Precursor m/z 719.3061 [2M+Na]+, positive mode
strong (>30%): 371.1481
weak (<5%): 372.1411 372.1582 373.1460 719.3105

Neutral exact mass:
348.1586
Give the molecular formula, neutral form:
C20H20N4O2
Instrument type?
Bruker timsTOF Pro 2
CE:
20 eV
Collision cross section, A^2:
282.6
